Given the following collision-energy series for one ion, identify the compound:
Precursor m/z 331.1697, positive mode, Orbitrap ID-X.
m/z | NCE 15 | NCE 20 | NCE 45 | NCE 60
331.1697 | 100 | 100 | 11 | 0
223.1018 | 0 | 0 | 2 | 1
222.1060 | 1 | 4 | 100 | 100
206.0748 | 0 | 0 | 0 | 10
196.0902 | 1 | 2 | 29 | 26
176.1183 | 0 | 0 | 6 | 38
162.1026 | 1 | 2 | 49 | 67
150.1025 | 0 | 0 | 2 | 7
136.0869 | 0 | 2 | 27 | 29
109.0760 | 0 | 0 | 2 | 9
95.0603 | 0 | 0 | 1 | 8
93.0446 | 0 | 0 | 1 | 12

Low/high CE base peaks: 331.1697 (C16H23N6S+) / 222.1060 (C11H16N3S+).
{"adduct": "[M+H]+", "fragments": "222.1060 C11H16N3S+; 196.0902 C9H14N3S+; 176.1183 C10H14N3+; 162.1026 C9H12N3+; 136.0869 C7H10N3+; 93.0446 C5H5N2+", "formula": "C16H22N6S", "name": "4-ethyl-6-[4-(2-methylpyrimidin-4-yl)piperazin-1-yl]-2-(methylsulfanyl)pyrimidine", "smiles": "CCc1cc(N2CCN(c3ccnc(C)n3)CC2)nc(SC)n1"}
